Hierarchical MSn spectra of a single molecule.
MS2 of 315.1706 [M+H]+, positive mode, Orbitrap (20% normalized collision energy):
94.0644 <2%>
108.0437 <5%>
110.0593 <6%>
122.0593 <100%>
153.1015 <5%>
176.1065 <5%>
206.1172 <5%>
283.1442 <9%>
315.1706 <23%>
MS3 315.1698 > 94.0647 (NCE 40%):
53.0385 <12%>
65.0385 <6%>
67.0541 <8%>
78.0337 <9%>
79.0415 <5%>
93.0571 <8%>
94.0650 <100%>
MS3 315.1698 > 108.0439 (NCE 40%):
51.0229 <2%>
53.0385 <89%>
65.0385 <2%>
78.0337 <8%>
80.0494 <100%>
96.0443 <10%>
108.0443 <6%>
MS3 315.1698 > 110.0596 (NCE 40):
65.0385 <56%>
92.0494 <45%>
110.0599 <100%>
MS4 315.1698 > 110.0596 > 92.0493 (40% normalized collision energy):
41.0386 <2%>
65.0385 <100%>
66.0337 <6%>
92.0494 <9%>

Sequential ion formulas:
C18H23N2O3+ -(C12H15NO3)-> C6H8N+
C18H23N2O3+ -(C12H17NO2)-> C6H6NO+
C18H23N2O3+ -(C12H15NO2)-> C6H8NO+ -(H2O)-> C6H6N+
1. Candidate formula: C18H22N2O3
2. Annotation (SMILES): COc1cccc(CCC(=O)N(C)Cc2cccnc2OC)c1
3. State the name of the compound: 3-(3-METHOXYPHENYL)-N-[(2-METHOXYPYRIDIN-3-YL)METHYL]-N-METHYLPROPANAMIDE
